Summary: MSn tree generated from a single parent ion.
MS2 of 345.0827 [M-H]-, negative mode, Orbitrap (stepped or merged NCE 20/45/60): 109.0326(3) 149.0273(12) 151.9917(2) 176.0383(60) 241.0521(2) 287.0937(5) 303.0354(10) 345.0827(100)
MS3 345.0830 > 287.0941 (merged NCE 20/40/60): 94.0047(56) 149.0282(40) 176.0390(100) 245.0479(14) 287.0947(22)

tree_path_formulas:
C16H14FN4O2S- -(C2H2S)-> C14H12FN4O2-
Predicted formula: C16H15FN4O2S
Resolved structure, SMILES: CCCOc1cn(-c2ccc(F)cc2)nc1C(=O)Nc1nccs1
